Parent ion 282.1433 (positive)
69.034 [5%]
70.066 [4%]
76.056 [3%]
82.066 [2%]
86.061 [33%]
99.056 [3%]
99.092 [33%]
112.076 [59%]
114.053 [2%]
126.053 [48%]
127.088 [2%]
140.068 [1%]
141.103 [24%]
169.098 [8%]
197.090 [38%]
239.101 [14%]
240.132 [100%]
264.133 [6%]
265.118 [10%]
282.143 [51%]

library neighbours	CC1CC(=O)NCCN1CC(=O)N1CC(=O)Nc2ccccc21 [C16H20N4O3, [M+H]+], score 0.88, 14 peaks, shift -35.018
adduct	[M+H]+
formula	C11H18F3N3O2
precursor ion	C11H19F3N3O2+
fragments	240.132 C9H17F3N3O+, 239.101 C9H14F3N2O2+, 197.090 C7H12F3N2O+, 141.103 C7H13N2O+, 126.053 C4H7F3N+, 112.076 C6H10NO+, 99.092 C5H11N2+, 86.061 C4H8NO+
groups	amide, lactam, tertiary amine, trifluoromethyl
smiles	O=C(CN1CCNC(=O)CC1C)N(C)CC(F)(F)F
name	N-methyl-2-(7-methyl-5-oxo-1,4-diazepan-1-yl)-N-(2,2,2-trifluoroethyl)acetamide
instrument	Bruker timsTOF Pro 2
collision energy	stepped 20/40/60 eV
ccs	161.8
